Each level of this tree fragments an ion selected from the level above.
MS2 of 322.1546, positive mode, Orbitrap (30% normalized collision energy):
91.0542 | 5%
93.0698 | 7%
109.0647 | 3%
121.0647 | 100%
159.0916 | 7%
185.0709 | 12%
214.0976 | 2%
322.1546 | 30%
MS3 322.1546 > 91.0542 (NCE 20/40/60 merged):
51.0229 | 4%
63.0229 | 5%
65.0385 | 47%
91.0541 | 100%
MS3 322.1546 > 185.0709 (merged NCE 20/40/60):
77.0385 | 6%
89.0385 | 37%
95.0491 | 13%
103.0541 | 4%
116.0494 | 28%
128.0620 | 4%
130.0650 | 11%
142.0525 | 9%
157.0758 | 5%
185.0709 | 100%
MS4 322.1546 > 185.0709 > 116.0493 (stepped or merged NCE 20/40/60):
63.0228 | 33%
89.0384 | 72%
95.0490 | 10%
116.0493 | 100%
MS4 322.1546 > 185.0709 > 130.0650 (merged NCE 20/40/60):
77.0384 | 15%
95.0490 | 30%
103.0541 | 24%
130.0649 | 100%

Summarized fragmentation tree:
C19H20N3O2+ -(C12H13N3O2)-> C7H7+
C19H20N3O2+ -(C8H11NO)-> C11H9N2O+ -(C3H3NO)-> C8H6N+
C19H20N3O2+ -(C8H11NO)-> C11H9N2O+ -(C2HNO)-> C9H8N+
- Which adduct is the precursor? [M+H]+
- Deduce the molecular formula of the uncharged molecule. C19H19N3O2
- What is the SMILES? COc1ccccc1CNC(=O)c1cc(C)nn1-c1ccccc1
